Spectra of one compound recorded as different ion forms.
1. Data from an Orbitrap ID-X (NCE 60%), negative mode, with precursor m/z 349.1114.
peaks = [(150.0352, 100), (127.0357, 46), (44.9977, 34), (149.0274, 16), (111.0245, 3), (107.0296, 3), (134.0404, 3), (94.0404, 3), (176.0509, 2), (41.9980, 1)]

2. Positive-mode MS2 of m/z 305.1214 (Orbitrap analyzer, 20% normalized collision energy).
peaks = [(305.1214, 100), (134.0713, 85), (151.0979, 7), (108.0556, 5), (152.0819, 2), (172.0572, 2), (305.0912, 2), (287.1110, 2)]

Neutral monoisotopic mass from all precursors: 304.1132 from 349.1114 as [M+HCOO]-; 304.1141 from 305.1214 as [M+H]+.
1. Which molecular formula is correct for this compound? C15H14F2N4O
2. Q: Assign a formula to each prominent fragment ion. from the [M+H]+ precursor, 151.0979 C7H11N4+; 134.0713 C7H8N3+; 108.0556 C5H6N3+
3. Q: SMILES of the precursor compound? O=C(Cc1ccc(F)cc1F)NC1CN(c2cnccn2)C1
4. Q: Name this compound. 2-(2,4-difluorophenyl)-N-[1-(pyrazin-2-yl)azetidin-3-yl]acetamide
